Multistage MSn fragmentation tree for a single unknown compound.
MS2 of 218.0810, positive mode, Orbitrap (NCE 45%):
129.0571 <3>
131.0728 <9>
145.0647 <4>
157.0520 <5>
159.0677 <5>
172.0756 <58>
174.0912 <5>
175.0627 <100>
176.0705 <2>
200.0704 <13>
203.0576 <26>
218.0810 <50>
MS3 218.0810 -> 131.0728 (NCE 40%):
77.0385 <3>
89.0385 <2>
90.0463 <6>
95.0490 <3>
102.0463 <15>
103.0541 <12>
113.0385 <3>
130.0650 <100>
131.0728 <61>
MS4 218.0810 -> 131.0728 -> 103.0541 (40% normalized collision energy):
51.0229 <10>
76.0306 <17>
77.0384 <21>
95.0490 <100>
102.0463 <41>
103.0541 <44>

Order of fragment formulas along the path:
C12H12NO3+ -(C3H3O3)-> C9H9N+ -(CH2N)-> C8H7+
Fragmented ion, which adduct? [M+H]+
What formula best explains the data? C12H11NO3
In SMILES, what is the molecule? COc1ccc2cc(C(=O)O)c(C)nc2c1
